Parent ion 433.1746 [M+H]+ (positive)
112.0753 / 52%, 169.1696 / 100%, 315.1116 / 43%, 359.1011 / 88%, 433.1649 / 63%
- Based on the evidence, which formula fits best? C20H24F4N2O4
- Formula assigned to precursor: C20H25F4N2O4+
- Which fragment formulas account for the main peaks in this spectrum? 359.1011 C16H15F4N2O3+; 315.1116 C15H15F4N2O+; 112.0753 C6H10NO+
- Please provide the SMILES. CC(C)(C)OC(=O)N1CCC(C(=O)NCC(=O)c2ccc(F)c(C(F)(F)F)c2)CC1
- Which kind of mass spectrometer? Orbitrap ID-X
- Collision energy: 20% (normalized)
